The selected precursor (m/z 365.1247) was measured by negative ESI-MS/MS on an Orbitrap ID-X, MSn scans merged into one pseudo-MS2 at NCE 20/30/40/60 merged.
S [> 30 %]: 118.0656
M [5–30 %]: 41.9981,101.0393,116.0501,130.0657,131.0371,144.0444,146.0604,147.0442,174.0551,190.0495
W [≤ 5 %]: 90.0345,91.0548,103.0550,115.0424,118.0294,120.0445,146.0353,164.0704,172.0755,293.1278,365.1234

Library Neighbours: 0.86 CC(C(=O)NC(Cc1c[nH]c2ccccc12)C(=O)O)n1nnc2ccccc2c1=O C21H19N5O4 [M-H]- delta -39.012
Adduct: [M-H]-
Neutral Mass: 366.1328
Formula: C19H18N4O4
Rdbe: 13
Smiles: CC(C(=O)NC(Cc1ccccc1)C(=O)O)n1nnc2ccccc2c1=O
